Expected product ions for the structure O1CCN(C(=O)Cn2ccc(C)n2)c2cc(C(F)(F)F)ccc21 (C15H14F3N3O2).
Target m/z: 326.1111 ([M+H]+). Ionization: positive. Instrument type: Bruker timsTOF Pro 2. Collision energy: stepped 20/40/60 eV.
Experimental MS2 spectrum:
strong (>30%): 95.0606 306.1051 326.1114
medium (5-30%): 135.0810 196.0574 105.0701 216.0640
weak (<5%): 68.0496 109.0766 184.0573 66.0340 168.0266
Collision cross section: 170.3
